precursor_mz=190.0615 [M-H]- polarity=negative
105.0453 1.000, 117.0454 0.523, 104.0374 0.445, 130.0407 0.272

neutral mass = 191.0695
formula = C9H9N3O2
smiles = Cc1cnc2nn(CC(=O)O)cc2c1
instrument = Orbitrap ID-X
collision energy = NCE 60%
